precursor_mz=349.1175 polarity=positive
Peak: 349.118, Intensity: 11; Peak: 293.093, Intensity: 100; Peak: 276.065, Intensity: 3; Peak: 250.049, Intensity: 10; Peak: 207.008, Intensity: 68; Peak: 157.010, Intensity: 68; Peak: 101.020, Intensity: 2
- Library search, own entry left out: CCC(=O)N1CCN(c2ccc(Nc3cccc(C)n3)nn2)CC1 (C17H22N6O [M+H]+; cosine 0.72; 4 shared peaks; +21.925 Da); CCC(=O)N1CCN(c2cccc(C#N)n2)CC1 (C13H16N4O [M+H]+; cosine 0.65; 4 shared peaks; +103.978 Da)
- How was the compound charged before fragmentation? [M+H]+
- Mass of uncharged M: 348.1097
- Anyone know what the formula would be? C15H16F4N2O3
- Top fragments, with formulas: 293.093 C12H13F4N2O2+; 250.049 C10H8F4NO2+; 157.010 C7H3F2O2+
- Sum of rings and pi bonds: 7
- Putative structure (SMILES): CCC(=O)N1CCN(C(=O)c2c(F)cc(OC(F)F)cc2F)CC1
- Instrument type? Bruker timsTOF Pro 2
- Which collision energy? 20/40/60 eV combined
- Collision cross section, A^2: 179.5
